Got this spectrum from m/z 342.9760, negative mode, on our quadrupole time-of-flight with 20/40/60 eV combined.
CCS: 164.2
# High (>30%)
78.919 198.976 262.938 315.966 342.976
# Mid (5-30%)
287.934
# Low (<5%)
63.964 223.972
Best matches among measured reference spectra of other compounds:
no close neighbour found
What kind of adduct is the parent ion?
[M-H]-
Which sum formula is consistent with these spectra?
C12H13BrN2O3S
Deduce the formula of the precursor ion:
C12H12BrN2O3S-
Which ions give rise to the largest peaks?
315.966 C11H11BrNO3S-, 287.934 C9H7BrNO3S-, 262.938 C8H8BrO3S-, 198.976 C8H8BrO-, 78.919 Br-
Which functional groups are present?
methoxy, nitrile, sulfonamide, benzene ring, aryl bromide
Which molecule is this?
1-(2-bromo-5-methoxyphenyl)-N-(1-cyanocyclopropyl)methanesulfonamide
SMILES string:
COc1ccc(Br)c(CS(=O)(=O)NC2(C#N)CC2)c1
